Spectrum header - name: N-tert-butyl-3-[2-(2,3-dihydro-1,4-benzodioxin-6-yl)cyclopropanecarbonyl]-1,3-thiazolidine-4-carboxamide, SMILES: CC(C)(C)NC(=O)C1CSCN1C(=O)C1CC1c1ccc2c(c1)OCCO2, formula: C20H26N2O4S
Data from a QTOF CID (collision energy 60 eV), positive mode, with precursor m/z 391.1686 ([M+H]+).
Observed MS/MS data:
77.0392 0.058 <C6H5+>; 88.0219 0.091 <C3H6NS+>; 91.0550 0.126 <C7H7+>; 103.0550 0.494 <C8H7+>; 115.0549 0.041 <C9H7+>; 119.0500 0.451 <C8H7O+>; 129.0346 0.055 <C9H5O+>; 131.0500 1.000 <C9H7O+>; 141.0344 0.077 <C10H5O+>; 147.0451 0.235 <C9H7O2+>; 157.0290 0.057 <C10H5O2+>; 159.0449 0.079 <C10H7O2+>; 160.0525 0.210 <C10H8O2+>; 175.0762 0.675 <C11H11O2+>; 185.0605 0.522 <C12H9O2+>; 203.0709 0.155 <C12H11O3+>
Ion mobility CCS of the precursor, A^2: 199.9
